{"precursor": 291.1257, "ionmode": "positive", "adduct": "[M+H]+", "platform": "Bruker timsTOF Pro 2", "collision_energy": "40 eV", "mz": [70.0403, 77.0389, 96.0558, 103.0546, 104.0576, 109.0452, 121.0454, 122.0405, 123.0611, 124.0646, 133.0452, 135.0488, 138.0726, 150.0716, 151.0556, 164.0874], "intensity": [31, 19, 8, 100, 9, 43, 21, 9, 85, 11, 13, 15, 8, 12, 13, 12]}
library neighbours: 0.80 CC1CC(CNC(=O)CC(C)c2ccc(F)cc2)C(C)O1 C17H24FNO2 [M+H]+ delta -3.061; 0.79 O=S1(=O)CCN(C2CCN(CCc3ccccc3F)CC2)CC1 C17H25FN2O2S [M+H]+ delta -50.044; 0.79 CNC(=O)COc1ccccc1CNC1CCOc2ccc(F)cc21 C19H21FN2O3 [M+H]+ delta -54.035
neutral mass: 290.1179
candidate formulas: C14H15FN4O2 (+1.8 ppm), C9H16ClFN8 (+4.7 ppm), C8H17F3N4O4 (-6.1 ppm), C15H24Cl2O (-6.9 ppm), C7H20FN4O5P (+10.0 ppm); 31 CHNOPSFCl formulas within 10 ppm
formula: C14H15FN4O2
fragments: 123.0611 C8H8F+, 109.0452 C7H6F+, 103.0546 C8H7+
diagnostic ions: 109.0452 = fluorobenzyl, 77.0389 = phenyl
name: N-[3-(2-fluorophenyl)oxetan-3-yl]-2-(1H-1,2,4-triazol-1-yl)propanamide
smiles: CC(C(=O)NC1(c2ccccc2F)COC1)n1cncn1
